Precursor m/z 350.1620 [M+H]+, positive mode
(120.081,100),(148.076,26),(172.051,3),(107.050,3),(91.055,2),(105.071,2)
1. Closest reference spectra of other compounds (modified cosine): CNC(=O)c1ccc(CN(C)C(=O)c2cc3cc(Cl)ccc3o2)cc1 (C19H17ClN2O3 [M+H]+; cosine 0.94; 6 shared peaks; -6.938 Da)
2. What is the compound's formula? C19H19N5O2
3. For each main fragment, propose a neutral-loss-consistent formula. 172.051 C9H6N3O+, 148.076 C9H10NO+, 120.081 C8H10N+
4. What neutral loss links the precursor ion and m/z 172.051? C10H14N2O
5. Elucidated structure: CNC(=O)c1ccc(CN(C)C(=O)c2cnn(-c3ccccc3)n2)cc1
6. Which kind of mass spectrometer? Bruker timsTOF Pro 2
7. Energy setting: 40 eV
8. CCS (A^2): 192.7
